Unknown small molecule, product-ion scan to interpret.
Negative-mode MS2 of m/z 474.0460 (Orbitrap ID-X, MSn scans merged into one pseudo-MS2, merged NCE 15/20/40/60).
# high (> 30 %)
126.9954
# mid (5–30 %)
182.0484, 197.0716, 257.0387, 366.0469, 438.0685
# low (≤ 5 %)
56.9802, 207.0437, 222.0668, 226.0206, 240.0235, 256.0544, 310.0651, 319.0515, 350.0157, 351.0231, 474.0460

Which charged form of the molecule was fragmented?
[M+Cl]-
Best-fit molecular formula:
C22H18ClN3O3S
Structure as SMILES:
CC(Oc1cccc(Cl)c1)C(=O)Nc1ccc2c(c1)Sc1ncccc1C(=O)N2C
